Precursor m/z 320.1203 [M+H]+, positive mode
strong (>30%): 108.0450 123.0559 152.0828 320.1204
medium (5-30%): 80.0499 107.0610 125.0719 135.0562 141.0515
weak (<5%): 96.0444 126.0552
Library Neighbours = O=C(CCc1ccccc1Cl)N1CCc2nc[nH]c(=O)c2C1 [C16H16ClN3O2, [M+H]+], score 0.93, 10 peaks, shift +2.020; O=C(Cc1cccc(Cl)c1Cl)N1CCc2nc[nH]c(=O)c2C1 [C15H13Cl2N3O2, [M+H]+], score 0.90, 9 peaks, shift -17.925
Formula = C16H15F2N3O2
Fragments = 141.0515 C8H7F2+, 108.0450 C6H6NO+, 96.0444 C5H6NO+, 80.0499 C5H6N+
Rdbe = 10
Groups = amide; benzene ring; pyrimidine; aryl fluoride
Smiles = O=C(CCc1cccc(F)c1F)N1CCc2nc[nH]c(=O)c2C1
Instrument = Bruker timsTOF Pro 2
Collision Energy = stepped 20/40/60 eV
Ccs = 162.4
